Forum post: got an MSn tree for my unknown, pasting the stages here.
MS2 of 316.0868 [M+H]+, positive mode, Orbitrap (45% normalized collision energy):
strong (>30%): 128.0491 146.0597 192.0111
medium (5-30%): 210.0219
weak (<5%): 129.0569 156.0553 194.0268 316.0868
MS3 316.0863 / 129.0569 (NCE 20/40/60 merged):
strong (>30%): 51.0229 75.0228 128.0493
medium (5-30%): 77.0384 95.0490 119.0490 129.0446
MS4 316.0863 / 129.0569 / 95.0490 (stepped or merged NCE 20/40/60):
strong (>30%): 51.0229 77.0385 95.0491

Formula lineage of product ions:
C14H14N5O2S+, minus C5H7N4O2S gives C9H7N+
FORMULA	C14H13N5O2S
SMILES	O=S(=O)(c1cccc2cccnc12)N1CC(n2nccn2)C1
